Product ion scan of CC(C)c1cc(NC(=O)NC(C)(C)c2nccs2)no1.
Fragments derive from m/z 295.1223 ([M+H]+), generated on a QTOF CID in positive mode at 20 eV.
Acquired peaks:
[126.038,1.000]  [127.088,0.027]  [143.065,0.060]  [153.067,0.290]  [170.093,0.120]  [295.123,0.042]
